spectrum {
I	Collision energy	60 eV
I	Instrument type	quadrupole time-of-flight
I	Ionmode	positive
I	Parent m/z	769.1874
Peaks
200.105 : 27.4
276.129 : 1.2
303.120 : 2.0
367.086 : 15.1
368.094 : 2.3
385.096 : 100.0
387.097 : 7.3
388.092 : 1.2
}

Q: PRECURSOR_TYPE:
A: [2M+H]+
Q: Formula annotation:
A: C18H16N4O4S
Q: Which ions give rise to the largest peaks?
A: 385.096 C18H17N4O4S+
